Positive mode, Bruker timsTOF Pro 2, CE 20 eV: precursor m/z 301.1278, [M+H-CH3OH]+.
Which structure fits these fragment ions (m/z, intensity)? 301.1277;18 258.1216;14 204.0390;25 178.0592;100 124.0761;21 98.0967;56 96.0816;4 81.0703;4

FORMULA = C14H19F3N4O2
SMILES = C1CC1C(C)(CNC(=O)NCc1nccc(C(F)(F)F)n1)OC
